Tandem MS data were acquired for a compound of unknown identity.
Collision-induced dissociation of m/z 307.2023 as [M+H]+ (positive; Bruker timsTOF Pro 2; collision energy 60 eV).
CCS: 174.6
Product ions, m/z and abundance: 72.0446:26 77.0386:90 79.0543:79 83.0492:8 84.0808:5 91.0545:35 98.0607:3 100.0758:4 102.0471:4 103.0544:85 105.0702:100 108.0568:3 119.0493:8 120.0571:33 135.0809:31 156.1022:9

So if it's [M+H]+, the molecule itself is 307.2023 - 1.0073 = 306.1950 Da.
At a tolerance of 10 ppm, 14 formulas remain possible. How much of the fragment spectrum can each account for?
C17H26N2O3 +2.2 ppm, 100%
C11H27N6O2P +5.6 ppm, 33%
C15H23FN6 -5.9 ppm, 76%
C10H23FN8O2 +7.3 ppm, 32%
The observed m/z 156.1022 matches C8H14NO2+, which is contained in C17H26N2O3 and absent from C15H23FN6.
The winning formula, C17H26N2O3, shows a +2.2 ppm deviation and RDBE 6.
Consistent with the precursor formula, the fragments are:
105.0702 C8H9+, loss of C9H18N2O3
103.0544 C8H7+, loss of C9H20N2O3
91.0545 C7H7+, loss of C10H20N2O3; benzyl/tropylium
79.0543 C6H7+, loss of C11H20N2O3
77.0386 C6H5+, loss of C11H22N2O3; phenyl
Structural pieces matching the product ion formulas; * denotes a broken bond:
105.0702 *c1cccc(C(*)C)c1
103.0544 *c1cccc(C(*)C)c1
79.0543 *c1cccc(*)c1
77.0386 *c1cccc(*)c1
Verdict: COc1cccc(C(C)NCC2CCC(C(=O)N(C)C)O2)c1 (formula C17H26N2O3).
